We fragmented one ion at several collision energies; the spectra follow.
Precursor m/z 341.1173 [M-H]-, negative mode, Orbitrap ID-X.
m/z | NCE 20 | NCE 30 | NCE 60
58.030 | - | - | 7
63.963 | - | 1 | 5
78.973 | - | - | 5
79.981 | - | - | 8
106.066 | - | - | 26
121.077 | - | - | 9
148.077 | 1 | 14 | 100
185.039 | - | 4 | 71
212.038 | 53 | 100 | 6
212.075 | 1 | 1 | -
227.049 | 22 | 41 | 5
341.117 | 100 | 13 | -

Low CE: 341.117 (C15H21N2O5S-) most intense. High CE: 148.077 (C9H10NO-) most intense.
Fragments: 227.049 C9H11N2O3S-; 212.038 C9H10NO3S-; 185.039 C7H9N2O2S-; 148.077 C9H10NO-; 106.066 C7H8N-
Formula: C15H22N2O5S
Smiles: CC(=O)Nc1cc(S(=O)(=O)NC(CC(C)C)C(=O)O)ccc1C
